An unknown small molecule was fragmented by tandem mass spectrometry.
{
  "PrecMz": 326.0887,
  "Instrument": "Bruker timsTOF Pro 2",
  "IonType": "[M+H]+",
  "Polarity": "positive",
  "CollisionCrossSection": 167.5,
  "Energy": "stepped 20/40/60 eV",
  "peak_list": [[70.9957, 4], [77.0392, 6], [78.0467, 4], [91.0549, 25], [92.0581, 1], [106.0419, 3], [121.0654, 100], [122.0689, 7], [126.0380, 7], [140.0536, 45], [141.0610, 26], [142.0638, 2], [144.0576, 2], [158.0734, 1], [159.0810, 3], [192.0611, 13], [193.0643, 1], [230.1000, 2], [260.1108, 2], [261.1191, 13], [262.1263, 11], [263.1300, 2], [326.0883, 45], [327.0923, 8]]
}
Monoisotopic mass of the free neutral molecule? 325.0806
Composition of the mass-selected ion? C15H20NO3S2+
Label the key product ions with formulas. 141.0610 C7H11NS+; 140.0536 C7H10NS+; 126.0380 C6H8NS+; 121.0654 C8H9O+; 91.0549 C7H7+
Looking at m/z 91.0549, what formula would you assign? C7H7+
Precursor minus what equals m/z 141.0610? C8H9O3S
Which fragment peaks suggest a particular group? 91.0549 = benzyl/tropylium; 77.0392 = phenyl
Molecular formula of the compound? C15H19NO3S2
Compute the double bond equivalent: 7
Predicted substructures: sulfone; methoxy; benzene ring; thiazole
Report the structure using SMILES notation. c1cc(CS(=O)(=O)Cc2csc(C(C)C)n2)cc(OC)c1
